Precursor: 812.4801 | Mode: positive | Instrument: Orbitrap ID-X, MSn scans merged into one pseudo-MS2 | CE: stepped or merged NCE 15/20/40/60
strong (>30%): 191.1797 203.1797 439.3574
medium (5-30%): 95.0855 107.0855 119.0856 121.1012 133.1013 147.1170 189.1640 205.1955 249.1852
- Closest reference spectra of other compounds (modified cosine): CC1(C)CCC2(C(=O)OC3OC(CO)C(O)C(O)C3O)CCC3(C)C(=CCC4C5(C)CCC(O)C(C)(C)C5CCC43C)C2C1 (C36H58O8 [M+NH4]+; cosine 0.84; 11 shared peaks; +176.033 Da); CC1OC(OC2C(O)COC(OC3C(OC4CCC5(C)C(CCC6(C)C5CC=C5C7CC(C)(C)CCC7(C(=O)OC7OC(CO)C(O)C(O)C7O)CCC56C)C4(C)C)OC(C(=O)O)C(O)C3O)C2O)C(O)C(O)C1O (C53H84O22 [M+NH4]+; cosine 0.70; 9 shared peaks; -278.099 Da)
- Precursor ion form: [M+NH4]+
- Give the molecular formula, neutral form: C42H66O14
- Annotate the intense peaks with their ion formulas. 439.3574 C30H47O2+; 249.1852 C16H25O2+; 203.1797 C15H23+; 191.1797 C14H23+; 189.1640 C14H21+
- Functional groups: carboxylic acid; ester; alcohol; glycoside
- Structure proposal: C1C=C2C3CC(C)(C)CCC3(C(=O)OC3OC(CO)C(O)C(O)C3O)CCC2(C)C2(C)CCC3C(C)(C)C(OC4OC(C(=O)O)C(O)C(O)C4O)CCC3(C)C12
- Identify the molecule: Wedelin
- Taxonomic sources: Panax japonicus, Chenopodium quinoa and 4 more
